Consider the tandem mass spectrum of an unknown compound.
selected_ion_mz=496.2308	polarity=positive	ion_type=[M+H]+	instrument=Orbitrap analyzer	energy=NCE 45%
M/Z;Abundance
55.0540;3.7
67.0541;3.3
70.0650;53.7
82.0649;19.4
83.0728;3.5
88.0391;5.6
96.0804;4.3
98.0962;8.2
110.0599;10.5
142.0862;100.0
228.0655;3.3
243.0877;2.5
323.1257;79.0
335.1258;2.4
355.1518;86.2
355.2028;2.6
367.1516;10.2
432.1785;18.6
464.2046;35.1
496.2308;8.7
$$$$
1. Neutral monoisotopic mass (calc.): 495.2230
2. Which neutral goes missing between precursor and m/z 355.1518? C7H11NO2
3. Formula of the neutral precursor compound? C24H29N7O5
4. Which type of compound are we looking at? Benzene and substituted derivatives / Phenylcarbamic acid esters
5. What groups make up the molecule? methoxy, carbamate, benzene ring, piperidine, morpholine, pyrazole, pyrimidine
6. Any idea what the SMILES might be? COC(=O)Nc1ccc(-c2nc(N3CCOCC3)c3cnn(C4CCN(C(=O)OC)CC4)c3n2)cc1
